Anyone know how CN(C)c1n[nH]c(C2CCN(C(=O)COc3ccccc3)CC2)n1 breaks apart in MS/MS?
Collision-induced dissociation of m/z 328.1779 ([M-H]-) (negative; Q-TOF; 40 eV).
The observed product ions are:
MAJOR, > 30 %: 194.1412. MODERATE, 5–30 %: 92.0507	93.0351	150.0906	165.1143	179.1177	192.1252. MINOR, ≤ 5 %: 137.0828	178.1094.
